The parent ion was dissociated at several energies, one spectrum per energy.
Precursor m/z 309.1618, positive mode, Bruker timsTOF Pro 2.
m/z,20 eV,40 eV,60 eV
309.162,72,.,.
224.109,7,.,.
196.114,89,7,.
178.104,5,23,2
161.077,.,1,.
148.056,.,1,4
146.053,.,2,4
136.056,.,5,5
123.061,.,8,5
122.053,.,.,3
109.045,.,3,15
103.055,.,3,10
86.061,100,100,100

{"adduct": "[M+H]+", "fragments": "196.114 C11H15FNO+, 178.104 C11H13FN+, 109.045 C7H6F+, 86.061 C4H8NO+", "formula": "C16H21FN2O3", "name": "2-(4-fluorophenyl)-6-methyl-4-(morpholine-3-carbonyl)morpholine", "smiles": "C1OCCNC1C(=O)N1CC(C)OC(c2ccc(F)cc2)C1"}
